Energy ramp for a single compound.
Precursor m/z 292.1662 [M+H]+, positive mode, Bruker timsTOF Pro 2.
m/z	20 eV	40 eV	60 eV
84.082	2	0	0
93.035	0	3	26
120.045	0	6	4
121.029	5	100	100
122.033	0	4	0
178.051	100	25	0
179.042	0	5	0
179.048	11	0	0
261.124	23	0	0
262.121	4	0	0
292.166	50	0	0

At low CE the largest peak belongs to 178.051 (C9H8NO3+); by high CE, 121.029 (C7H5O2+) is largest.
Identify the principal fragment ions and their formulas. 261.124 C14H17N2O3+, 178.051 C9H8NO3+, 121.029 C7H5O2+, 93.035 C6H5O+
Elemental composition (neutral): C15H21N3O3
Connectivity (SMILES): c1(OCC(N)=O)ccc(C(=O)N2CCCC(NC)C2)cc1
